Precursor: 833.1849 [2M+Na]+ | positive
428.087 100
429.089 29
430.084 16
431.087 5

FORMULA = C22H19N3OS2
PRECURSOR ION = C44H38N6NaO2S4+
FRAGMENTS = 428.087 C22H19N3NaOS2+
INSTRUMENT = Bruker timsTOF Pro 2
COLLISION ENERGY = stepped 20/40/60 eV
CCS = 277.8
